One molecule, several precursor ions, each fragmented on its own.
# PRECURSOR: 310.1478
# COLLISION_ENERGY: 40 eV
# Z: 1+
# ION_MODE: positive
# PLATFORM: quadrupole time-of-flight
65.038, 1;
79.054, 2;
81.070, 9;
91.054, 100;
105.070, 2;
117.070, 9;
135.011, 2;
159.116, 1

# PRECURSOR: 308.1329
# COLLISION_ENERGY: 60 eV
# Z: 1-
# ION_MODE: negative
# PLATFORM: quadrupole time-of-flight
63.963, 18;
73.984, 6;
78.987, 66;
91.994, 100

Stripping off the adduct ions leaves 309.1405 from 310.1478 as [M+H]+; 309.1402 from 308.1329 as [M-H]-.
Which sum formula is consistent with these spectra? C16H23NO3S. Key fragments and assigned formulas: from the [M-H]- precursor, 91.994 C2H4O2S-; 78.987 CH3O2S-; 73.984 C2H2OS-; 63.963 O2S-. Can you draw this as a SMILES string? CC(C(=O)NC1CCCCC1c1ccccc1)S(C)(=O)=O. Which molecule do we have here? 2-methanesulfonyl-N-(2-phenylcyclohexyl)propanamide.
